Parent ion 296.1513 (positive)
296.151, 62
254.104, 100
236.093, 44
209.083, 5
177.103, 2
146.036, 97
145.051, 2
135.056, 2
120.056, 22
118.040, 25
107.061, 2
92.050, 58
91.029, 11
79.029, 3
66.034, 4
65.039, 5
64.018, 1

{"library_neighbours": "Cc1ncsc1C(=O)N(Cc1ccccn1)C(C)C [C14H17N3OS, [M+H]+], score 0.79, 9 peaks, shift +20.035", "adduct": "[M+H]+", "formula": "C16H17N5O", "precursor_ion": "C16H18N5O+", "fragments": "254.104 C13H12N5O+; 236.093 C13H10N5+; 146.036 C7H4N3O+; 118.040 C6H4N3+; 92.050 C6H6N+", "smiles": "CC(C)N(Cc1ccccn1)C(=O)c1cn2cccnc2n1", "name": "N-(propan-2-yl)-N-[(pyridin-2-yl)methyl]imidazo[1,2-a]pyrimidine-2-carboxamide", "instrument": "Bruker timsTOF Pro 2", "collision_energy": "stepped 20/40/60 eV", "ccs": "165.6"}
